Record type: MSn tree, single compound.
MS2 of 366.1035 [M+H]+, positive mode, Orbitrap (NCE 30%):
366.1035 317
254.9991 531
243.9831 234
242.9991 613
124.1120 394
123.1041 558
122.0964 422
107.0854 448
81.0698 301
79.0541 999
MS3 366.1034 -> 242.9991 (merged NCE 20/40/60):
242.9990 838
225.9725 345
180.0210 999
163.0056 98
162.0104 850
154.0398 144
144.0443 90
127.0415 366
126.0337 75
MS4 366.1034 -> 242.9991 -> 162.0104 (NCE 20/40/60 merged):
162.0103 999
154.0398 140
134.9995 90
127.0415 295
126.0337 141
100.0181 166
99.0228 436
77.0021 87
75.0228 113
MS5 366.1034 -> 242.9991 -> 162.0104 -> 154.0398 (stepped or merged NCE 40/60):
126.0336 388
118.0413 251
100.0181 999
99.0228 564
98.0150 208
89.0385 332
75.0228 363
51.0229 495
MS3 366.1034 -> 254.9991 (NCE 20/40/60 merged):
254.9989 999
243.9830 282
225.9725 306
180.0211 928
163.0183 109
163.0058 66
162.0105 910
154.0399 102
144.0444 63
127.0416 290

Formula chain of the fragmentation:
C17H21ClN3O2S+ -(C8H13N)-> C9H8ClN2O2S+ -(H3NO2S)-> C9H5ClN+
C17H21ClN3O2S+ -(C7H13N)-> C10H8ClN2O2S+
1. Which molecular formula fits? C17H20ClN3O2S
2. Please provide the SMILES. NCC1CN(S(=O)(=O)c2cccc3c(Cl)ccnc23)C2(CCC2)C1
